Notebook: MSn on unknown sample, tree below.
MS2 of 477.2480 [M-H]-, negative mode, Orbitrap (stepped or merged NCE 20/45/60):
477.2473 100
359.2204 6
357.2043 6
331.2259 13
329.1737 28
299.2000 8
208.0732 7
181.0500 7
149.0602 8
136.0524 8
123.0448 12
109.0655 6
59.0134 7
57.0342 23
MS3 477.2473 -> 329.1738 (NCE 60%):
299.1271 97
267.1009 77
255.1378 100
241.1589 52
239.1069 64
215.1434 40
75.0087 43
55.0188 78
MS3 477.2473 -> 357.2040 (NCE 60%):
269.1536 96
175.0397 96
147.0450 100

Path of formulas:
C26H37O8- -(C6H12O4)-> C20H25O4-
Formula	C26H38O8
Class	Fatty Acyls / Eicosanoids
Smiles	C=C1CC2C(C)(CCC(=O)O)C(C(C)(C)O)CCC2(C)C2(C(=O)OC)C(=O)C(C)(O)C(=O)C12C
